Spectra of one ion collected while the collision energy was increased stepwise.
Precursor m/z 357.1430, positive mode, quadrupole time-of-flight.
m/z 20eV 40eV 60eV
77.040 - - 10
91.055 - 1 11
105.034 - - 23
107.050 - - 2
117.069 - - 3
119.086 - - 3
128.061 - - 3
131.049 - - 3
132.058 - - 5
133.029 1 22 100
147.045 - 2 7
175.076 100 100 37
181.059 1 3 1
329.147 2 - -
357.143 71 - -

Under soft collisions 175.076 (C11H11O2+) leads; under hard collisions 133.029 (C8H5O2+) leads.
Q: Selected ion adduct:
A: [M+H]+
Q: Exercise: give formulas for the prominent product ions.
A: 175.076 C11H11O2+, 133.029 C8H5O2+, 105.034 C7H5O+
Q: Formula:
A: C17H19F3N2O3
Q: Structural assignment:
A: CC1(C)COc2c(C(=O)N3CCN(CC(F)(F)F)C(=O)C3)cccc21
Q: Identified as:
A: 4-(3,3-dimethyl-2,3-dihydro-1-benzofuran-7-carbonyl)-1-(2,2,2-trifluoroethyl)piperazin-2-one
